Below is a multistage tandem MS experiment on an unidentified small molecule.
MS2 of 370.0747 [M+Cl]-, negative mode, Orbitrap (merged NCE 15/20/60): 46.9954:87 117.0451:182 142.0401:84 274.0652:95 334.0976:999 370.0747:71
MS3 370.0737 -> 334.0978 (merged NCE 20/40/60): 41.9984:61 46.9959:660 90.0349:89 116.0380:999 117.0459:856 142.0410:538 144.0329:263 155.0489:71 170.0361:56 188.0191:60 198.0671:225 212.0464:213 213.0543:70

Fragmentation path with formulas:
C14H17ClN5O3S- -(ClH)-> C14H16N5O3S-
Top-ranked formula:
C14H17N5O3S
Connectivity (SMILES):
n1ncn(-c2ccc(C(=O)NC(CCSC)C(=O)OC)cc2)n1
